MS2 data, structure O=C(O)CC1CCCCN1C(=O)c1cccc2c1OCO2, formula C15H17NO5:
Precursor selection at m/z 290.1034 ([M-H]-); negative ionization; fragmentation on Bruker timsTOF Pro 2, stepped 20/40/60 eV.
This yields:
91.0181 <100> = C6H3O-
121.0290 <23> = C7H5O2-
246.1133 <83> = C14H16NO3-
290.1036 <34> = C15H16NO5-
CCS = 177.6
